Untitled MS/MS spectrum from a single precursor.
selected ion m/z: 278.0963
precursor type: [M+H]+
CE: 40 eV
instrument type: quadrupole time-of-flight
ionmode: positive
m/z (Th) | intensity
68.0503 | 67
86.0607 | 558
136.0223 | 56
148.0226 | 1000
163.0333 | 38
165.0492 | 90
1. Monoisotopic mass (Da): 277.0885
2. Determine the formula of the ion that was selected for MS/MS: C13H16N3O2S+
3. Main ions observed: 165.0492 C8H9N2S+, 163.0333 C8H7N2S+, 148.0226 C8H6NS+, 136.0223 C7H6NS+, 86.0607 C4H8NO+, 68.0503 C4H6N+
4. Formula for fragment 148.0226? C8H6NS+
5. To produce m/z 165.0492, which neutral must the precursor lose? C5H7NO2
6. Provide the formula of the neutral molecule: C13H15N3O2S
7. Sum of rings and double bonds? 8
8. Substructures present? amide; alcohol; secondary amine; benzene ring; pyrrolidine; thiazole
9. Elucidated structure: O=C(NCc1nc2ccccc2s1)C1CC(O)CN1
